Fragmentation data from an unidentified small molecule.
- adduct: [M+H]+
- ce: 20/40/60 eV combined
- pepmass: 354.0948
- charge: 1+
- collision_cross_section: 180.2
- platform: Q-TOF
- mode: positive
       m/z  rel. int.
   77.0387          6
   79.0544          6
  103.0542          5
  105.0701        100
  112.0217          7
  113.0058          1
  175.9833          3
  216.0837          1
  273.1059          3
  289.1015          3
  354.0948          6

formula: C15H19N3O3S2
smiles: c1cc(CNC(=O)N(C)Cc2ccc(C)cc2)sc1S(N)(=O)=O
